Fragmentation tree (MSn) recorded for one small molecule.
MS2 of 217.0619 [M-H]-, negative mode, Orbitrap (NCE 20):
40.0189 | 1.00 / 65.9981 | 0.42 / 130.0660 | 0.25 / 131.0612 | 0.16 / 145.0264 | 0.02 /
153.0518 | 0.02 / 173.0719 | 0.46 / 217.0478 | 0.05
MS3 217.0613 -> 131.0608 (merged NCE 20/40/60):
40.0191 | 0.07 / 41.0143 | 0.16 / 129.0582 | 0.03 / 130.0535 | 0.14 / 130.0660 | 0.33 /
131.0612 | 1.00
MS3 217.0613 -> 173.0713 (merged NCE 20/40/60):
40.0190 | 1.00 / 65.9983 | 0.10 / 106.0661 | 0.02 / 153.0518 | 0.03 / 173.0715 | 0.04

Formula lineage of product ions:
C11H9N2O3- -(C3H2O3)-> C8H7N2-
C11H9N2O3- -(CO2)-> C10H9N2O-
formula: C11H10N2O3
smiles: Cc1ccc(-n2[nH]c(C(=O)O)cc2=O)cc1
